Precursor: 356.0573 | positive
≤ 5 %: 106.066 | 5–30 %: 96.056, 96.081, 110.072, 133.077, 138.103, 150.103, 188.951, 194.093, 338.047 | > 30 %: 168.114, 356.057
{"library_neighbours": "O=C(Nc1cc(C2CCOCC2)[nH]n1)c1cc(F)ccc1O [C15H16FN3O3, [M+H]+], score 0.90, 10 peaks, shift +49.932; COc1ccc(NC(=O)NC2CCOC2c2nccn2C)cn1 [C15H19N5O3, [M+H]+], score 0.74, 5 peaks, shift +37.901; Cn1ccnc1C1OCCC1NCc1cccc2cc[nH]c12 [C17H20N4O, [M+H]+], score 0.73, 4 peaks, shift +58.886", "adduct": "[M+H]+", "candidate_formulas": "C10H8F2N9O2P (-1.8 ppm), C15H15Cl2N3O3 (+2.8 ppm), C10H14F5NO5S (-3.6 ppm), C14H9F4N5S (-4.1 ppm), C12H15ClFNO8 (+8.5 ppm); 129 CHNOPSFCl formulas within 10 ppm", "formula": "C15H15Cl2N3O3", "smiles": "O=C(Nc1cc(C2CCOCC2)[nH]n1)c1c(O)cc(Cl)cc1Cl", "name": "2,4-dichloro-6-hydroxy-N-[5-(oxan-4-yl)-1H-pyrazol-3-yl]benzamide", "instrument": "Bruker timsTOF Pro 2", "collision_energy": "stepped 20/40/60 eV", "ccs": "183.9"}
